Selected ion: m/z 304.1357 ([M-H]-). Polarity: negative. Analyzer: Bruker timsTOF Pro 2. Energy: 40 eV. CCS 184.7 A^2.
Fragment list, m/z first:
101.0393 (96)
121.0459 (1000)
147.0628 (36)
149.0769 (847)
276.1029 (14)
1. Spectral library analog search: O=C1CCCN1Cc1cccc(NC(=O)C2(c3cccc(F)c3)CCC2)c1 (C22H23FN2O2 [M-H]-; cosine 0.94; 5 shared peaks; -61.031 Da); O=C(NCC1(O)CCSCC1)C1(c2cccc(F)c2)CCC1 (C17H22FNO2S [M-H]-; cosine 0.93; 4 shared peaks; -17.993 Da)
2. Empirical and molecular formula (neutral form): C17H20FNO3
3. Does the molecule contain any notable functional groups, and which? carboxylic acid; amide; benzene ring; pyrrolidine; aryl fluoride
4. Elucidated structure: CC1(C(=O)O)CCN(C(=O)C2(c3cccc(F)c3)CCC2)C1
5. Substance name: 1-[1-(3-fluorophenyl)cyclobutanecarbonyl]-3-methylpyrrolidine-3-carboxylic acid
